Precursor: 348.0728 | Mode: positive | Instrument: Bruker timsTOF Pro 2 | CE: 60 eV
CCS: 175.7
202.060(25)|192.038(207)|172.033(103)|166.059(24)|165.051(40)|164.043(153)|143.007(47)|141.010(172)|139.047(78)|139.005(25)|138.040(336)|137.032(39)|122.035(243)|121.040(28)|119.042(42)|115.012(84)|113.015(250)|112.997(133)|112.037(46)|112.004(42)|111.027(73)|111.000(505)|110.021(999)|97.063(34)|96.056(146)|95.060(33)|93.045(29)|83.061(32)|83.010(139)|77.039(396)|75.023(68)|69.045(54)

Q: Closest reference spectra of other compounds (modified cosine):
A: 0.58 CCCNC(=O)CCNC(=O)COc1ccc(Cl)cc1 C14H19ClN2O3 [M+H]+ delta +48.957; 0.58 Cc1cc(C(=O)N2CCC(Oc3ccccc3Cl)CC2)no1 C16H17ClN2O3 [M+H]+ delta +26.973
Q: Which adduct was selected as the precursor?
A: [M+H]+
Q: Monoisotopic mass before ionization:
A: 347.0648
Q: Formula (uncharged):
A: C14H13ClF3N3O2
Q: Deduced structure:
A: O=C(CCOc1ccccc1Cl)Nc1cnn(CC(F)(F)F)c1
